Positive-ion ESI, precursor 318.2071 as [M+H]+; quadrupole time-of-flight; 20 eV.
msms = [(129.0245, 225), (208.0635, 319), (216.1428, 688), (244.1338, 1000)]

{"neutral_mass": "317.1991", "formula": "C19H27NO3", "fragments": "244.1338 C15H18NO2+", "smiles": "CC(C)(C)OC(C(=O)N1CC2(CCOCC2)C1)c1ccccc1"}
